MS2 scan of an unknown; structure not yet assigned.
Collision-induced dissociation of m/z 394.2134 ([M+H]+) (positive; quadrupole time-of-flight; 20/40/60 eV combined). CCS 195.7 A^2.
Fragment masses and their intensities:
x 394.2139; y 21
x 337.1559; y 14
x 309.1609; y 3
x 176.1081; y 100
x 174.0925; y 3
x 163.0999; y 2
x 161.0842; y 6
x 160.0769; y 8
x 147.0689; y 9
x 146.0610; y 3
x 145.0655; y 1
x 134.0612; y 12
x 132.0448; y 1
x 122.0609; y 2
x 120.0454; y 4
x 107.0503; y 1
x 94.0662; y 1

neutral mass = 393.2052
precursor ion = C23H28N3O3+
formula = C23H27N3O3
groups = amide; aniline nitrogen; benzene ring
smiles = CCC1CN(CC(=O)NCc2cccc(C(=O)NC3CC3)c2)c2ccccc2O1
